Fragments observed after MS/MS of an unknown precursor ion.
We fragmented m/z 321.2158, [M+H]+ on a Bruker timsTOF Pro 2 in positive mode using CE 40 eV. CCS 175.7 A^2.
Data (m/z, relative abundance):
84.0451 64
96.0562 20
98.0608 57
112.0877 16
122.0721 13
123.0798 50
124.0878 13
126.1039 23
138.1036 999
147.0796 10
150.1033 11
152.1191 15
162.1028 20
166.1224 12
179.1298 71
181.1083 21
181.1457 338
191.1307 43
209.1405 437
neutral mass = 320.2073
precursor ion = C14H25N8O+
fragments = 209.1405 C10H17N4O+, 181.1457 C9H17N4+, 138.1036 C7H12N3+
formula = C14H24N8O
rdbe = 7
groups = tertiary amine; morpholine
smiles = CCCn1nnnc1CN1CCOC(c2nc(C(C)C)n[nH]2)C1
